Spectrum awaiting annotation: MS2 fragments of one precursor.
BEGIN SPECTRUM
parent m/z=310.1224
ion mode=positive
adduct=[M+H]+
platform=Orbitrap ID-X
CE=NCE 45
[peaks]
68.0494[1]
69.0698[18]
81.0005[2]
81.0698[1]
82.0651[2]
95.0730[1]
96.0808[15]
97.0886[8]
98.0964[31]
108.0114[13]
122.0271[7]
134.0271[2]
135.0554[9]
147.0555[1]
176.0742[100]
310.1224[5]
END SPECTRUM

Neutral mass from [M+H]+: 310.1224 - 1.0073 = 309.1151 Da.
Mass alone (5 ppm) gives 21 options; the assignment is C14H19N3O3S, error +1.3 ppm, RDBE 7.
Here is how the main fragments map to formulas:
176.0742 C7H14NO2S+, loss of C7H6N2O
135.0554 C7H7N2O+, loss of C7H13NO2S
108.0114 C2H6NO2S+, loss of C12H14N2O
98.0964 C6H12N+, loss of C8H8N2O3S
97.0886 C6H11N+, loss of C8H9N2O3S
96.0808 C6H10N+, loss of C8H10N2O3S
69.0698 C5H9+, loss of C9H11N3O3S
Fragment-to-structure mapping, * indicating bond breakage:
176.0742 *CC1CCN(S(C)(=O)=O)CC1
135.0554 *Nc1nc2ccccc2o1
98.0964 *CC1CCN(*)CC1
97.0886 *CC1CCN(*)CC1
Taken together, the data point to CS(=O)(=O)N1CCC(CNc2nc3ccccc3o2)CC1 (C14H19N3O3S).
